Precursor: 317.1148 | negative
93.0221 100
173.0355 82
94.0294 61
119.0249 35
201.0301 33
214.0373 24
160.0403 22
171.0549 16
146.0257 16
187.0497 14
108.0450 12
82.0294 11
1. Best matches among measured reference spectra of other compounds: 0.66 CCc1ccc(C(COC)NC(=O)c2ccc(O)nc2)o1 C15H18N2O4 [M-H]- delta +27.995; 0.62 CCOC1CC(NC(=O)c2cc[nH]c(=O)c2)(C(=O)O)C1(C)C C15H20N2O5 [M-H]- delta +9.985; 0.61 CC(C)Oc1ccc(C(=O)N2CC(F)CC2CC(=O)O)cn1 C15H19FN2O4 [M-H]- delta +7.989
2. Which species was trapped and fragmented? [M-H]-
3. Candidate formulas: C16H18N2O5 (+1.6 ppm), C10H19N6O4P (+4.8 ppm), C9H15FN8O4 (+6.4 ppm), C11H16F2N6O3 (-9.8 ppm); 57 CHNOPSFCl formulas within 10 ppm
4. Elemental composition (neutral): C16H18N2O5
5. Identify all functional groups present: carboxylic acid; amide; pyridine; furan
6. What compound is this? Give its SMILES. Cc1oc(CNC(=O)c2ccc(OC(C)C)nc2)cc1C(=O)O
7. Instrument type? Bruker timsTOF Pro 2
8. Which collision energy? 60 eV
9. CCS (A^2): 196.9
